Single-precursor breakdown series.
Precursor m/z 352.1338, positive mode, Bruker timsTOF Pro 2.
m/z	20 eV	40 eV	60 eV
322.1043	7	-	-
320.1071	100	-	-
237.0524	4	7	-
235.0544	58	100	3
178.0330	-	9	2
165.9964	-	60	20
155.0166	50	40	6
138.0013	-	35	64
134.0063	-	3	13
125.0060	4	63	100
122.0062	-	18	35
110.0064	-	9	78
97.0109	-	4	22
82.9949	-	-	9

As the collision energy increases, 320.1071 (C15H18N3O3S+) gives way to 125.0060 (C6H5OS+) as the dominant ion.
- Which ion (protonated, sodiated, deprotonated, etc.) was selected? [M+H]+
- What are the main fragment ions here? 320.1071 C15H18N3O3S+; 165.9964 C7H4NO2S+; 155.0166 C7H7O2S+; 138.0013 C6H4NOS+; 134.0063 C7H4NS+; 125.0060 C6H5OS+; 122.0062 C6H4NS+; 110.0064 C5H4NS+
- Best-fit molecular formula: C16H21N3O4S
- What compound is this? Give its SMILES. COCc1ccsc1C(=O)N1CCOCC1c1nnc(C(C)C)o1
